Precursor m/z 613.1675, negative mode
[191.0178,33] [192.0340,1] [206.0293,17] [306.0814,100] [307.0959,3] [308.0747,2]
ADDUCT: [2M-H]-
NEUTRAL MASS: 307.0878
FORMULA: C15H17NO4S
GROUPS: carboxylic acid; sulfonamide; benzene ring
SMILES: CC(C)C(NS(=O)(=O)c1ccc2ccccc2c1)C(=O)O
INSTRUMENT: Bruker timsTOF Pro 2
COLLISION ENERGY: 40 eV
CCS: 228.0
